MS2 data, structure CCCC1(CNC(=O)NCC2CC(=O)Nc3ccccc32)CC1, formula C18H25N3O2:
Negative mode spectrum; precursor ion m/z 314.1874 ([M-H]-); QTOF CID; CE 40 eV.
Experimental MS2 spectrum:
128.0494;8(C9H6N-) 130.0662;3(C9H8N-) 144.0460;17(C9H6NO-) 146.0615;52(C9H8NO-) 158.0614;100(C10H8NO-) 175.0877;9(C10H11N2O-)
